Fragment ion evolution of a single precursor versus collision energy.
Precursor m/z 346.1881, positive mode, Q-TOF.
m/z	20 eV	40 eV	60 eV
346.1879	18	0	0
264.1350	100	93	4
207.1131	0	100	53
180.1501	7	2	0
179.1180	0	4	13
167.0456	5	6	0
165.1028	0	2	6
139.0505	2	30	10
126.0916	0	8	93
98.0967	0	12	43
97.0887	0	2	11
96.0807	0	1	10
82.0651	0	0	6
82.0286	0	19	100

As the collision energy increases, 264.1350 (C13H18N3O3+) gives way to 82.0286 (C4H4NO+) as the dominant ion.
Precursor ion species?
[M+H]+
Main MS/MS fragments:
264.1350 C13H18N3O3+; 139.0505 C6H7N2O2+; 126.0916 C7H12NO+; 98.0967 C6H12N+; 97.0887 C6H11N+; 82.0286 C4H4NO+
Empirical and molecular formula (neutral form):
C17H23N5O3
Identify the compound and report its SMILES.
C1CCN(C(=O)Cn2ccc(=O)n(C)c2=O)C(Cn2cc(C)cn2)C1
